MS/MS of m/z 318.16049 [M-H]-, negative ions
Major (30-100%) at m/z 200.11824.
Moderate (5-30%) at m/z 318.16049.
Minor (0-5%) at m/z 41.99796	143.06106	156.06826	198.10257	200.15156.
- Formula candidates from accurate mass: C10H19F2N9O (-0.9 ppm), C15H21F4N3 (+1.9 ppm), C20H21N3O (-2.2 ppm), C12H23ClFN7 (-3.1 ppm); 10 CHNOPSFCl formulas within 5 ppm
- Formula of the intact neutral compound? C20H21N3O
- For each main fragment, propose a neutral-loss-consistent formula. 200.11824 C12H14N3-, 198.10257 C12H12N3-
- Top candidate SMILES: O=C(Cc1ccccc1)N1CCC(c2nc3ccccc3[nH]2)CC1
- Which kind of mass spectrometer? Orbitrap ID-X
- CE: merged NCE 20/30/60
